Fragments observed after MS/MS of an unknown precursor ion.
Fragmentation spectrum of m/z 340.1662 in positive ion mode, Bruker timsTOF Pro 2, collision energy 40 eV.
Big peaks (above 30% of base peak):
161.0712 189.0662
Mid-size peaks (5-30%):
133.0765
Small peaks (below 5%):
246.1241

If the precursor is [M+H]+, then M = 340.1662 - 1.0073 = 339.1589 Da.
At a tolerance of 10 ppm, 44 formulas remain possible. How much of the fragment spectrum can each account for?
C12H21N9OS -0.2 ppm, 100%
C16H22FN3O4 -1.5 ppm, 100%
C19H21N3O3 +1.9 ppm, 100%
C17H26NO4P -3.0 ppm, 100%
Fragment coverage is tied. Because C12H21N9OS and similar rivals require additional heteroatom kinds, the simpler C19H21N3O3 is chosen (+1.9 ppm; RDBE 11).
Interpretation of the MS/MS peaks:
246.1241 C13H16N3O2+, loss of C6H6O
189.0662 C10H9N2O2+, loss of C9H13NO
161.0712 C9H9N2O+, loss of C10H13NO2
133.0765 C8H9N2+, loss of C11H13NO3
So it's c1(C(=O)NC(C)COc2ccccc2)ccc2c(c1)NC(=O)CN2C, which fits C19H21N3O3.
